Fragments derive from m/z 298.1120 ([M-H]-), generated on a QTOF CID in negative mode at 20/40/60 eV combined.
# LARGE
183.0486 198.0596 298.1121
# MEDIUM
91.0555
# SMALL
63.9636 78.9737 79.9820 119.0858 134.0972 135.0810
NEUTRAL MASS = 299.1191
FORMULA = C14H21NO4S
FRAGMENTS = 198.0596 C9H12NO2S-, 183.0486 C9H11O2S-, 91.0555 C7H7-
SMILES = CCCc1ccccc1S(=O)(=O)NC(C(=O)O)C(C)C
